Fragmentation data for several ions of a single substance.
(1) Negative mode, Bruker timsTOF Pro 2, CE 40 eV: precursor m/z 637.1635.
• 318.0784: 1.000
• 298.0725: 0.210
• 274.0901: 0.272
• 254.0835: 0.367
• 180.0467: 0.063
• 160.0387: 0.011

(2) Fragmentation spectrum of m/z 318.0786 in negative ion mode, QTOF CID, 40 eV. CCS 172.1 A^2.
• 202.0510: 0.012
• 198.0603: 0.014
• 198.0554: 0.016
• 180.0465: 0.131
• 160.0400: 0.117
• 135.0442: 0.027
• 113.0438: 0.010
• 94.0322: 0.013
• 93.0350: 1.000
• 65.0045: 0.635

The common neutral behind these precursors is 319.0854 from 637.1635 as [2M-H]-; 319.0859 from 318.0786 as [M-H]-.
- MolecularFormula: C16H14FNO5
- Major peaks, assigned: from the [M-H]- precursor, 180.0465 C9H7FNO2-, 160.0400 C9H6NO2-, 93.0350 C6H5O-
- Predicted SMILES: c1ccccc1Oc1ccc(C(=O)N2CCC(F)(C(=O)O)C2)o1
- What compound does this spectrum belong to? 3-fluoro-1-(5-phenoxyfuran-2-carbonyl)pyrrolidine-3-carboxylic acid
